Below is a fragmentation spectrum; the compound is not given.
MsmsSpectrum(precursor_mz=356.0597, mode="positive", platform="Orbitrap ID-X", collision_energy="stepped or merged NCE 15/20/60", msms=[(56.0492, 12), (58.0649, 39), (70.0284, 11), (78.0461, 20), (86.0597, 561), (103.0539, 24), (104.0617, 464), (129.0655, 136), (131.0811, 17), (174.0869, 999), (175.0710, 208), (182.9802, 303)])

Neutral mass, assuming [M+H]+: 356.0597 - 1.0073 = 355.0524 Da.
Allowing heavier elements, C14H18BrN3O3 fits at -2.1 ppm (RDBE 7).
Peak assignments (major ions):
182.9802 C8H8Br+, loss of C6H11N3O3
174.0869 C6H12N3O3+, loss of C8H7Br
129.0655 C5H9N2O2+, loss of C9H10BrNO
104.0617 C8H8+, loss of C6H11BrN3O3
86.0597 C4H8NO+, loss of C10H11BrN2O2
58.0649 C3H8N+, loss of C11H11BrN2O3
Substructures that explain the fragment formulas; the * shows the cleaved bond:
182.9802 *C(C)c1ccc(Br)cc1
174.0869 *NC(=O)N1CCOC(C(N)=O)C1
129.0655 *N1CCOC(C(N)=O)C1
104.0617 *c1ccc(C(*)C)cc1
The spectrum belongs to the C14H18BrN3O3 compound CC(NC(=O)N1CCOC(C(N)=O)C1)c1ccc(Br)cc1.
